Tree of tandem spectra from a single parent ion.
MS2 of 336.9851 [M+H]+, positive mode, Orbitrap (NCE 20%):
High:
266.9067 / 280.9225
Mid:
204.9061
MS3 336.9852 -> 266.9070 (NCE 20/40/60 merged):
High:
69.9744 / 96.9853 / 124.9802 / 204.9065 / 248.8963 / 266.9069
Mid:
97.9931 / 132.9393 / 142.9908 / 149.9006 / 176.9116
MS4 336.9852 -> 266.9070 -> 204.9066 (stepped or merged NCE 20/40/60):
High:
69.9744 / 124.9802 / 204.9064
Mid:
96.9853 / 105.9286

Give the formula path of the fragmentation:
C10H14BrN2O4S+ -(C5H10)-> C5H4BrN2O4S+ -(CH2O3)-> C4H2BrN2OS+
What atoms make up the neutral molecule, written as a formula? C10H13BrN2O4S. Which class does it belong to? Azoles / Thiazoles. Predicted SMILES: COC(=O)c1nc(NC(=O)OC(C)(C)C)sc1Br.
